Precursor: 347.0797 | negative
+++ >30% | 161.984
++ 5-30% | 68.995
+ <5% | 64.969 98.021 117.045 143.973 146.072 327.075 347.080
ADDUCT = [M-H]-
FORMULA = C13H15F3N4O2S
FRAGMENTS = 161.984 C2H3F3NO2S-; 143.973 C2HF3NOS-; 68.995 CF3-
SMILES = O=S(=O)(NCc1nc2ccccc2n1C1CC1)NCC(F)(F)F
INSTRUMENT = Bruker timsTOF Pro 2
COLLISION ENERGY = 20/40/60 eV combined
CCS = 190.6
